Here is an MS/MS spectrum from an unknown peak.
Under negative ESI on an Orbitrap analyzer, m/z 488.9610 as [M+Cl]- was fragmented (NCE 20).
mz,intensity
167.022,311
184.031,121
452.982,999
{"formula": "C14H11F4IN4O", "smiles": "O=C(Cn1nc(C(F)F)cc1C(F)F)NN=Cc1cccc(I)c1"}
